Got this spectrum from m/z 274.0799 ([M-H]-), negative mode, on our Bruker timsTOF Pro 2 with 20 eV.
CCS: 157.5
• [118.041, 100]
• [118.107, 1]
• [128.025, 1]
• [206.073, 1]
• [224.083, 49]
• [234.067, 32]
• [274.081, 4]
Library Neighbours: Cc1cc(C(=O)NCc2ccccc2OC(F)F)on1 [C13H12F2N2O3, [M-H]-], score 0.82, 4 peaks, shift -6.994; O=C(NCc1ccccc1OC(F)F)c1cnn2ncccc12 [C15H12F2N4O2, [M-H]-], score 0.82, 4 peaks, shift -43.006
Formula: C14H11F2N3O
Smiles: N#Cc1ccc(NCc2ccccc2OC(F)F)nc1
